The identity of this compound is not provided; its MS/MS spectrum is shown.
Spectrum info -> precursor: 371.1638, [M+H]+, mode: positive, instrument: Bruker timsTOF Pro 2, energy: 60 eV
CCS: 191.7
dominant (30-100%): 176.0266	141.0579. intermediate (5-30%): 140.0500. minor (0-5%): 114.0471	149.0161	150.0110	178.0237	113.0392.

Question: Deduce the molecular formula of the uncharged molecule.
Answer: C20H23ClN4O
Question: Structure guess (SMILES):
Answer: OCCn1nccc1C1CCN(Cc2cc(Cl)cc3cccnc23)CC1
